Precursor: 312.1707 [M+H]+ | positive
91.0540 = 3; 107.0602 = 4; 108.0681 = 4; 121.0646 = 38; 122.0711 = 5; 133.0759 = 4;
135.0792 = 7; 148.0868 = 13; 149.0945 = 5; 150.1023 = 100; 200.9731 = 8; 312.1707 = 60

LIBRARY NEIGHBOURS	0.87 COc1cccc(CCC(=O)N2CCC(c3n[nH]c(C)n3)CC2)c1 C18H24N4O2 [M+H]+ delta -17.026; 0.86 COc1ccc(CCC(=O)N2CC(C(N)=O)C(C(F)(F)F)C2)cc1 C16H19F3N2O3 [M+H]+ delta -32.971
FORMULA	C18H21N3O2
GROUPS	amide; methoxy; benzene ring; pyridine
SMILES	COc1ccc(CCC(=O)N2CCNc3ncc(C)cc32)cc1
INSTRUMENT	Orbitrap ID-X
COLLISION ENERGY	stepped or merged NCE 20/45/60
